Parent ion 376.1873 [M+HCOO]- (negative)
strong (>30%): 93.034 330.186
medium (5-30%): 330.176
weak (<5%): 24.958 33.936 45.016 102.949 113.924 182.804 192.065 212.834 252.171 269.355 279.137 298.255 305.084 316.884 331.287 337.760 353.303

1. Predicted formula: C18H25N3O3
2. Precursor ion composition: C19H26N3O5-
3. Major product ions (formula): 93.034 C6H5O-
4. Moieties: lactam, urea, benzene ring, piperidine
5. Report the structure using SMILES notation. CC(CNC(=O)N1CCC2(CC1)CNC(=O)C2)Oc1ccccc1
6. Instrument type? Bruker timsTOF Pro 2
7. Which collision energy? 20/40/60 eV combined
8. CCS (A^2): 195.8
